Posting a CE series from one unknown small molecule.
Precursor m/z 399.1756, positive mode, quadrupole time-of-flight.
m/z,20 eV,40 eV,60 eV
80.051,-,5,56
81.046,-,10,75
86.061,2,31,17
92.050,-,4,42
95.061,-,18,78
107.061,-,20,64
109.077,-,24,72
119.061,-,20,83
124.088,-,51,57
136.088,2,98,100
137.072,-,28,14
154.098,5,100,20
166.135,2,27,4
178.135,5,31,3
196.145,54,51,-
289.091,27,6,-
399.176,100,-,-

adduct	[M+H]+
fragments	289.091 C11H12F3N4O2+, 107.061 C6H7N2+, 86.061 C4H8NO+
formula	C17H21F3N6O2
smiles	CC(C)n1cc(C2OCCC2NC(=O)NCc2cnc(C(F)(F)F)nc2)cn1
